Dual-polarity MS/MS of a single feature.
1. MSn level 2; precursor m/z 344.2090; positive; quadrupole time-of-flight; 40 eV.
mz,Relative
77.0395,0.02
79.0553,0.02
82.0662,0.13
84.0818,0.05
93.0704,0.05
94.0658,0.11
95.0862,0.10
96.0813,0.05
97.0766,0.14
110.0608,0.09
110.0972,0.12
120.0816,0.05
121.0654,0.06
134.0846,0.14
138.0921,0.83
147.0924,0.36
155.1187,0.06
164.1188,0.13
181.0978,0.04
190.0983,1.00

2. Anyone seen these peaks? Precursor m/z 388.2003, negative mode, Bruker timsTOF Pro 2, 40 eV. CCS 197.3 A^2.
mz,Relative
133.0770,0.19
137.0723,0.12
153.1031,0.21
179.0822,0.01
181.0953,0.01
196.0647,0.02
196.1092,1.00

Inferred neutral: 343.2017 from 344.2090 as [M+H]+, 343.2021 from 388.2003 as [M+HCOO]-
1. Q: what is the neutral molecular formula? C18H25N5O2
2. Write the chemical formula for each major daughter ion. from the [M+H]+ precursor, 190.0983 C10H12N3O+; 147.0924 C9H11N2+; 138.0921 C8H12NO+; 134.0846 C8H10N2+; 97.0766 C5H9N2+
3. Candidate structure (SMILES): O=C1CCC(NC(=O)NCCc2cnc(C3CC3)nc2)C2(CCC2)N1
